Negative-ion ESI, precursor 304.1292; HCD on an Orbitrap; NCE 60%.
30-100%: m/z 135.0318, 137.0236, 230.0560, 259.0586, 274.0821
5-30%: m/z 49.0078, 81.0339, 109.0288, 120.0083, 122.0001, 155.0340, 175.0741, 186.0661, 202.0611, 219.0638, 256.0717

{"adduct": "[M-H]-", "candidate_formulas": "C11H23F3NO3P (-0.9 ppm), C15H22ClF2NO (+2.2 ppm), C15H19N3O4 (-3.5 ppm), C7H21ClFN7O3 (-4.5 ppm); 12 CHNOPSFCl formulas within 5 ppm", "formula": "C15H19N3O4", "precursor_ion": "C15H18N3O4-", "fragments": "274.0821 C13H12N3O4-; 256.0717 C13H10N3O3-", "smiles": "COc1cc(C(=O)Nc2cc(C)nn2C)cc(OC)c1OC", "name": "N-(1,3-dimethyl-1H-pyrazol-5-yl)-3,4,5-trimethoxybenzamide"}
